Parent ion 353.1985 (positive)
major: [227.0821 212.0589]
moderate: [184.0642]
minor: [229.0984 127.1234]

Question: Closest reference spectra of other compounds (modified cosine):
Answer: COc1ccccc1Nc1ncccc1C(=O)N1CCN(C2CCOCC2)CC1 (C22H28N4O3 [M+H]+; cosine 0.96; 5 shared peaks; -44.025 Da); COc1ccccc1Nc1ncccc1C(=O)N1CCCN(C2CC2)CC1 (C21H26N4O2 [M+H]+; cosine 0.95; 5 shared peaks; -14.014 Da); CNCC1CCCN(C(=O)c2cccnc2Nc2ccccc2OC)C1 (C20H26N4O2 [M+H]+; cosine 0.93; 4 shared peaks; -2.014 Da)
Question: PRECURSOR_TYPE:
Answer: [M+H]+
Question: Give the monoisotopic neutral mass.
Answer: 352.1899
Question: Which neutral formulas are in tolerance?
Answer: C14H30Cl2N6 (+0.9 ppm), C13H24N10S (+1.7 ppm), C20H24N4O2 (+3.7 ppm), C19H28O6 (+7.5 ppm); 38 CHNOPSFCl formulas within 10 ppm
Question: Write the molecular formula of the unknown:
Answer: C20H24N4O2
Question: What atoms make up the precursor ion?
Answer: C20H25N4O2+
Question: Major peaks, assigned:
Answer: 227.0821 C13H11N2O2+; 212.0589 C12H8N2O2+; 184.0642 C11H8N2O+; 127.1234 C7H15N2+
Question: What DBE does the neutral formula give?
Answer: 11
Question: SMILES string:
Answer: COc1ccccc1Nc1ncccc1C(=O)N1CCN2CCCC2C1
Question: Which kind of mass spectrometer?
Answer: Bruker timsTOF Pro 2
Question: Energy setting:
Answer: 40 eV
Question: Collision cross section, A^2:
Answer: 189.1
